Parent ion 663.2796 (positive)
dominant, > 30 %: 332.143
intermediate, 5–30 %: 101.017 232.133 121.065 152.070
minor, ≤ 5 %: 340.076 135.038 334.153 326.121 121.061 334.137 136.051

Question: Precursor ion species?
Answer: [2M+H]+
Question: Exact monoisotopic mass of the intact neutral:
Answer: 331.1354
Question: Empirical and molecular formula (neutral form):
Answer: C17H21N3O2S
Question: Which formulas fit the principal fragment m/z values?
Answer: 232.133 C14H18NO2+, 121.065 C8H9O+, 101.017 C3H5N2S+
Question: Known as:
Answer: N-{[1-(2-methoxyphenyl)cyclopentyl]methyl}-4-methyl-1,2,3-thiadiazole-5-carboxamide
Question: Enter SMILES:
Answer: COc1ccccc1C1(CNC(=O)c2snnc2C)CCCC1
Question: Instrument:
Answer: Bruker timsTOF Pro 2
Question: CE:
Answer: 20/40/60 eV combined
